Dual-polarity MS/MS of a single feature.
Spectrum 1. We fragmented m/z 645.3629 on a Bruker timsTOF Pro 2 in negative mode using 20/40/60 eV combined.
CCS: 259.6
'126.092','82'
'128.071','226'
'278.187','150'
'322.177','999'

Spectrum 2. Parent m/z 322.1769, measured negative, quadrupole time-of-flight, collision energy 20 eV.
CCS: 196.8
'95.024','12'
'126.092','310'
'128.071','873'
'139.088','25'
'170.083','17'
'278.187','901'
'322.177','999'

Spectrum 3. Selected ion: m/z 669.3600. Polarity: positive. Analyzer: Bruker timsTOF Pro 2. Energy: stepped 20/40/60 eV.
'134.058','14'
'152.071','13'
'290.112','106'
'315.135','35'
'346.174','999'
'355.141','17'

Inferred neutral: 323.1851 from 645.3629 as [2M-H]-; 323.1842 from 322.1769 as [M-H]-; 323.1854 from 669.3600 as [2M+Na]+
formula: C16H25N3O4
fragments: from the [2M+Na]+ precursor, 346.174 C16H25N3NaO4+; 290.112 C12H17N3NaO4+
smiles: CC(C)(C)c1noc(CCCC(=O)N2CCCC2CC(=O)O)n1
